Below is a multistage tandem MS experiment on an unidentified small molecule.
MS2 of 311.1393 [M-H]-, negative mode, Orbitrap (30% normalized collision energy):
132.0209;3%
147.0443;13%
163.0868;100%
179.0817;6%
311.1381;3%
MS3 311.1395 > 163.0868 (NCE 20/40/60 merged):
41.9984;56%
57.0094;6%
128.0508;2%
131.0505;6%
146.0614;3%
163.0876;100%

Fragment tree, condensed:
C18H19N2O3- -(C9H8O2)-> C9H11N2O-
formula	C18H20N2O3
smiles	COc1ccc(CC(=O)NNC(=O)CCc2ccccc2)cc1
